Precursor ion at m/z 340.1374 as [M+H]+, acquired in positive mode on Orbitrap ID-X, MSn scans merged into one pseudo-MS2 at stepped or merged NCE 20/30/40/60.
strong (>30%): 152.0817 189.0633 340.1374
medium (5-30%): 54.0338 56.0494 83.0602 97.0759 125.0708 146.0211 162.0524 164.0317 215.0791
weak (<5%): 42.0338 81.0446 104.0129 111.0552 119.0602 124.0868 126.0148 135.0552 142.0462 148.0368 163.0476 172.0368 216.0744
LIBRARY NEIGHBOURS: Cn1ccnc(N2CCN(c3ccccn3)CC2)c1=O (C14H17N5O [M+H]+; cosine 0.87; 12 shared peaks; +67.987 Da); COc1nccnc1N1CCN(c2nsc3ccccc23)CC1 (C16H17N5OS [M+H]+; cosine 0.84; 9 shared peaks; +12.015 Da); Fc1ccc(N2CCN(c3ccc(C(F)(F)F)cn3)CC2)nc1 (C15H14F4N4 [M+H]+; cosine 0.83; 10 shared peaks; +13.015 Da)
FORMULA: C15H16F3N5O
FRAGMENTS: 215.0791 C10H10F3N2+; 189.0633 C8H8F3N2+; 152.0817 C7H10N3O+; 146.0211 C6H3F3N+; 54.0338 C3H4N+
NAME: 1-methyl-3-{4-[5-(trifluoromethyl)pyridin-2-yl]piperazin-1-yl}-1,2-dihydropyrazin-2-one
SMILES: Cn1ccnc(N2CCN(c3ccc(C(F)(F)F)cn3)CC2)c1=O
